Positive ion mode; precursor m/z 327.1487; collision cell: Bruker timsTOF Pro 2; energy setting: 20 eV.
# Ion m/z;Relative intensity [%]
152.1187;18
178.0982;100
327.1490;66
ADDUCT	[M+H]+
NEUTRAL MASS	326.1413
CANDIDATE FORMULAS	C14H22N4O3S (+0.5 ppm), C13H26O7S (+4.6 ppm), C13H27ClN2O3S (-5.1 ppm), C16H23ClN2O3 (+5.2 ppm), C10H21F2N6O2P (-5.3 ppm); 42 CHNOPSFCl formulas within 10 ppm
FORMULA	C14H22N4O3S
FRAGMENTS	178.0982 C9H12N3O+; 152.1187 C8H14N3+
SMILES	CC(C)(C)c1ccc(NC(=O)NC2(C)CCS(=O)(=O)C2)nn1
